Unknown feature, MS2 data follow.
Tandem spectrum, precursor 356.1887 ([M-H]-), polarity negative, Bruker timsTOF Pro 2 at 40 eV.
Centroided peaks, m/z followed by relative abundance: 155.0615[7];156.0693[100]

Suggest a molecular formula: C22H23N5. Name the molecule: 1-(2,5-dimethylphenyl)-N-[(1H-imidazol-2-yl)(phenyl)methyl]-5-methyl-1H-pyrazol-4-amine. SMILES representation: [nH]1ccnc1C(Nc1cnn(-c2cc(C)ccc2C)c1C)c1ccccc1.
